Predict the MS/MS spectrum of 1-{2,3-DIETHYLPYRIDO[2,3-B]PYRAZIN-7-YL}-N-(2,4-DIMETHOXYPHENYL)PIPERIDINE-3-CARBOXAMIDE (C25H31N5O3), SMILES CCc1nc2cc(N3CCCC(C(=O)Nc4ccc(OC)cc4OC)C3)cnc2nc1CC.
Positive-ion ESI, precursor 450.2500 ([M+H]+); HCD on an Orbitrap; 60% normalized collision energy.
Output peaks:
>30% | 269.176
5-30% | 188.118 / 215.129 / 229.145 / 241.145 / 243.160 / 271.192 / 297.171
